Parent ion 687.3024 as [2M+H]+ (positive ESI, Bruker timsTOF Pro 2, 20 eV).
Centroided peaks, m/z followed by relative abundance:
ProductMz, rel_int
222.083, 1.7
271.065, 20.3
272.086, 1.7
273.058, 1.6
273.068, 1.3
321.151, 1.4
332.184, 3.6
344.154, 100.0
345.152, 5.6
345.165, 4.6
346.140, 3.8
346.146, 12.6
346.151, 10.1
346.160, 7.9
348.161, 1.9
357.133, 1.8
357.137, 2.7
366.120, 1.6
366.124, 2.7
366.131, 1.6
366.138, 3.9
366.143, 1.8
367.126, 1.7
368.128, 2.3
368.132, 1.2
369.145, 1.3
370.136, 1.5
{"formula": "C16H23ClFN3O2", "smiles": "CCC(C)NC(=O)C(C)NC(=O)N(C)Cc1ccc(Cl)c(F)c1"}
